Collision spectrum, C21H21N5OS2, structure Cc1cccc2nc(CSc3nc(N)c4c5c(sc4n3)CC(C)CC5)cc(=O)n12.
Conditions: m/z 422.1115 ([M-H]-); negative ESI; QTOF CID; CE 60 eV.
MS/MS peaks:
**large (over 30%)** 174.013, 216.060
**medium (5 to 30%)** 164.054, 190.057, 131.062, 142.042
**small (up to 5%)** 257.052, 203.028, 173.006, 176.055, 149.029, 230.039, 171.055, 205.044
Collision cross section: 208.7
